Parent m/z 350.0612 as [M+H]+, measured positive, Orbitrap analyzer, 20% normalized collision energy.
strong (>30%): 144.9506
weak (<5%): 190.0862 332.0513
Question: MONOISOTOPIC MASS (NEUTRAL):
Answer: 349.0539
Question: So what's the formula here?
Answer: C17H16ClNO3S
Question: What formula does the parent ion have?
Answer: C17H17ClNO3S+
Question: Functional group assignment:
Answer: lactam, ketone, alcohol, benzene ring, thiophene, aryl chloride
Question: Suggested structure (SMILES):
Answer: CC(C)N1C(=O)C(O)(CC(=O)c2ccc(Cl)s2)c2ccccc21
